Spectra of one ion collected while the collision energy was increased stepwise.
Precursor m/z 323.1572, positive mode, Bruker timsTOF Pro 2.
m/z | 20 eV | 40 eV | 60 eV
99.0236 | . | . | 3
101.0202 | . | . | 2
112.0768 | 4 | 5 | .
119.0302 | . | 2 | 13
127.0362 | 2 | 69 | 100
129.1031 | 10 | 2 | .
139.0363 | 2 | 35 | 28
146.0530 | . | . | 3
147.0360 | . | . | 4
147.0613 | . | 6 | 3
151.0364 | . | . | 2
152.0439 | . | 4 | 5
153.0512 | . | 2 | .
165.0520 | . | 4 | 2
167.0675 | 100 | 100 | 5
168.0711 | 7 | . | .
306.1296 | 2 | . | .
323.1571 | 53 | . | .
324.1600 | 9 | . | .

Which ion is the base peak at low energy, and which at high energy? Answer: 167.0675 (C10H9F2+) and 127.0362 (C7H5F2+), respectively.
What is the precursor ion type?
[M+H]+
Which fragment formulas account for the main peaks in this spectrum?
167.0675 C10H9F2+, 139.0363 C8H5F2+, 129.1031 C6H13N2O+, 127.0362 C7H5F2+
So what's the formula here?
C17H20F2N2O2
Structure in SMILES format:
CC1CN(C(=O)C2(c3ccc(F)cc3F)CCC2)CC1C(N)=O
